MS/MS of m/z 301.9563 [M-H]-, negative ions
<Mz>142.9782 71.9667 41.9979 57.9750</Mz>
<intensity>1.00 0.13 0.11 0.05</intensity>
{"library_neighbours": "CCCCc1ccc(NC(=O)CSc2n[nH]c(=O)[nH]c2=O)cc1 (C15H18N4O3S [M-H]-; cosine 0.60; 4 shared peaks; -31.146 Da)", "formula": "C10H7Cl2N3O2S", "fragments": "41.9979 CNO-", "groups": "thioether, benzene ring, aryl chloride", "smiles": "O=c1[nH]nc(SCc2cc(Cl)ccc2Cl)c(=O)[nH]1", "instrument": "Orbitrap ID-X", "collision_energy": "NCE 30"}
